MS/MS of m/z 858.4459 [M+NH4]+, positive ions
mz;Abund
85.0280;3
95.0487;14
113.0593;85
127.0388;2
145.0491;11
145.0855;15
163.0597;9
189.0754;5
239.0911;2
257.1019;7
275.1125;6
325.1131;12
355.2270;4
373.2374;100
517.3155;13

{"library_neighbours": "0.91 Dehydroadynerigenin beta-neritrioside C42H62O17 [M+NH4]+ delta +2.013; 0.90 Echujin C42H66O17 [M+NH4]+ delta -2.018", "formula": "C42H64O17", "fragments": "517.3155 C30H45O7+; 373.2374 C23H33O4+; 145.0855 C7H13O3+; 113.0593 C6H9O2+; 95.0487 C6H7O+", "rdbe": "11", "np_class": "Terpenoids / Steroids", "smiles": "COC1CC(OC2CCC3(C)C(CCC45CCC(C6=CC(=O)OC6)C(C)(CCC43)C5=O)C2)OC(C)C1OC1OC(COC2OC(CO)C(O)C(O)C2O)C(O)C(O)C1O", "main_genus": "Nerium", "instrument": "Orbitrap ID-X", "collision_energy": "NCE 20"}
